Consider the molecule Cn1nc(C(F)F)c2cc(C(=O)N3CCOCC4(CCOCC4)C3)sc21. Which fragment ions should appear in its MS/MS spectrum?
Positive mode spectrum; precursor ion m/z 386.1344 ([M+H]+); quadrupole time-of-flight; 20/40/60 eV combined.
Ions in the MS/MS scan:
(215.009 999) (386.135 321) (217.006 60) (187.014 46) (145.987 44) (110.006 32) (66.034 31) (198.113 26)
Collision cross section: 185.5
